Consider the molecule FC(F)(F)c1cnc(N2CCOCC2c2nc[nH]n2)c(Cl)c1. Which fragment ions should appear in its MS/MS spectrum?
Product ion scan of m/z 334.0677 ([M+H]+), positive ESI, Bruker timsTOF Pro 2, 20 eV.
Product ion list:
(70.0408 3) "C2H4N3+",(223.0250 22) "C8H7ClF3N2+",(265.0358 100) "C10H9ClF3N2O+",(334.0686 52) "C12H12ClF3N5O+"
Ion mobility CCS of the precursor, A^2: 167.5
